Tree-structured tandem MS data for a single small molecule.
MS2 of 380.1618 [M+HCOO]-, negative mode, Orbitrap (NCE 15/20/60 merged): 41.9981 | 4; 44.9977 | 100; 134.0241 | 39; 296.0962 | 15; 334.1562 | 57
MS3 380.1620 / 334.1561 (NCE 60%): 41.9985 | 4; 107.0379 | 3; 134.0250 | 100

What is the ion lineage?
C21H22N3O4-, minus CH2O2 gives C20H20N3O2-
1. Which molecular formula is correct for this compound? C20H21N3O2
2. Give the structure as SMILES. O=C(Nc1cccc(OCc2cn3ccccc3n2)c1)C1CCCC1
